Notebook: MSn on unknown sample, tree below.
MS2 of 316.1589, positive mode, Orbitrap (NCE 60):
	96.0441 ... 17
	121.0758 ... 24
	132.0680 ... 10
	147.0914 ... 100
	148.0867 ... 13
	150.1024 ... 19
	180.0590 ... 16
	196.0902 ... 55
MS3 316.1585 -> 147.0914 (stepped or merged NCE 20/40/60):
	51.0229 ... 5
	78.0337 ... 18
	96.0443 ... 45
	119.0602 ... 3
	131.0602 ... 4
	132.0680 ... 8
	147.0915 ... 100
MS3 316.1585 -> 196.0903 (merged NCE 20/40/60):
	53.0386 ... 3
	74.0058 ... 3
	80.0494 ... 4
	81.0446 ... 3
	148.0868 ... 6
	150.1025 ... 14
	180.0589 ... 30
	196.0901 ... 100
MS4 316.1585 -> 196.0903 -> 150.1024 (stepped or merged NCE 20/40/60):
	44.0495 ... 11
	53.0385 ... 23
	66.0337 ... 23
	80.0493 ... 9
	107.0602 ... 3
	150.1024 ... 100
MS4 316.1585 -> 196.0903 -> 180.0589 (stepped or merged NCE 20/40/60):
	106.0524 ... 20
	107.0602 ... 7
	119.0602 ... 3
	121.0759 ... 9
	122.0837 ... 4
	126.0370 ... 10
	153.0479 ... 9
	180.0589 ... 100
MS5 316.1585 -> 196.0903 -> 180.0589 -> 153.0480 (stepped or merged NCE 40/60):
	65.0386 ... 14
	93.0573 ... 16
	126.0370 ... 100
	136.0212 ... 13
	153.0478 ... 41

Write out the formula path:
C16H22N5S+ -(C7H11N3S)-> C9H11N2+
C16H22N5S+ -(C7H8N2)-> C9H14N3S+ -(CH2S)-> C8H12N3+
C16H22N5S+ -(C7H8N2)-> C9H14N3S+ -(CH4)-> C8H10N3S+ -(CHN)-> C7H9N2S+
ADDUCT	[M+H]+
FORMULA	C16H21N5S
SMILES	CSc1nc(C)c(C)c(N2CCN(c3ccccn3)CC2)n1
